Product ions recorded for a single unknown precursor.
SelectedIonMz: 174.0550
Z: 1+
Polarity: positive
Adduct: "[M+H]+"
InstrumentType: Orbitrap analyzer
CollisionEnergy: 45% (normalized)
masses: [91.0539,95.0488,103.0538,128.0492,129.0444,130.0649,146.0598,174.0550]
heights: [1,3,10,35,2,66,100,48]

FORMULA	C10H7NO2
SMILES	O=C(O)c1cnc2ccccc2c1
NAME	Quinoline-3-carboxylic acid
REPORTED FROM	Portulaca oleracea
